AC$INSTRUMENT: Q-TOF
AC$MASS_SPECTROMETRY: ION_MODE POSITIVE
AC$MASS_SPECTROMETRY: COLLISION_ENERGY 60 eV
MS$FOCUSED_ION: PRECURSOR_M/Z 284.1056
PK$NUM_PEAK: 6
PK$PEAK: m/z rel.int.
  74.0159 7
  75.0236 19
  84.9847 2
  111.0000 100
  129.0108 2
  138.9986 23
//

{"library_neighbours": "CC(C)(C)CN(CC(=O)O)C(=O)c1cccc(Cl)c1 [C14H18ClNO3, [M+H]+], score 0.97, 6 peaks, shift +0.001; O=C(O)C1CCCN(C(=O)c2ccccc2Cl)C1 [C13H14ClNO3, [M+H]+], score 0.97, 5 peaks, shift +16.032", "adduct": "[M+H]+", "neutral_mass": "283.0975", "candidate_formulas": "C14H18ClNO3 (+2.8 ppm), C9H18FN3O4S (-6.6 ppm), C11H22ClNO3S (-9.1 ppm), C7H14F5N3O3 (+9.9 ppm); 31 CHNOPSFCl formulas within 10 ppm", "formula": "C14H18ClNO3", "precursor_ion": "C14H19ClNO3+", "fragments": "111.0000 C6H4Cl+; 75.0236 C6H3+; 74.0159 C6H2+", "smiles": "CC(C)(C)CN(CC(=O)O)C(=O)c1ccc(Cl)cc1"}
